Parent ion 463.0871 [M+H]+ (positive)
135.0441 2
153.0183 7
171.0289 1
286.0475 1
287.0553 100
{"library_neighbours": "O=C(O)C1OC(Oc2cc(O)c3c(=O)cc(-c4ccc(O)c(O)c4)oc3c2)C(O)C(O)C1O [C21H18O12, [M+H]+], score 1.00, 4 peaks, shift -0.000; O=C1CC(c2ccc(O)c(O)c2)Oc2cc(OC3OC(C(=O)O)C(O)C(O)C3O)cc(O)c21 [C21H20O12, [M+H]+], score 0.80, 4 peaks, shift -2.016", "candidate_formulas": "C21H18O12 (0.0 ppm), C24H21Cl2FO4 (-0.6 ppm), C20H22ClF2O6P (-2.7 ppm), C16H18F4O11 (+2.8 ppm), C10H19F5N6O5S2 (+4.3 ppm); 214 CHNOPSFCl formulas within 5 ppm", "formula": "C21H18O12", "neutral_losses": "C6H8O6 (an anhydro-hexuronic acid) to 287.0553", "diagnostic_ions": "153.0183 = flavonoid A-ring RDA ion (1,3A+)", "rdbe": "13", "np_class": "Shikimates and Phenylpropanoids > Flavonoids", "smiles": "O=c1cc(-c2ccc(O)c(OC3OC(C(=O)O)C(O)C(O)C3O)c2)oc2cc(O)cc(O)c12", "name": "Luteolin 3'-o-glucuronide", "main_family": "Lamiaceae", "instrument": "Orbitrap ID-X", "collision_energy": "NCE 60"}
